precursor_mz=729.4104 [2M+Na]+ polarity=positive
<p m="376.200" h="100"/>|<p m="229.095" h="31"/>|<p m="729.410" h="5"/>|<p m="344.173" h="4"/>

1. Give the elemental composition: C21H27N3O2
2. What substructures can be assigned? amide, methoxy, tertiary amine, benzene ring, pyridine
3. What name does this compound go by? 3-methoxy-N-{3-[(2,3,4,5-tetrahydro-1H-3-benzazepin-3-yl)methyl]pyridin-2-yl}butanamide
4. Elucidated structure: COC(C)CC(=O)Nc1ncccc1CN1CCc2ccccc2CC1
5. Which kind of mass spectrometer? Bruker timsTOF Pro 2
6. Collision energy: stepped 20/40/60 eV
7. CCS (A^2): 280.1
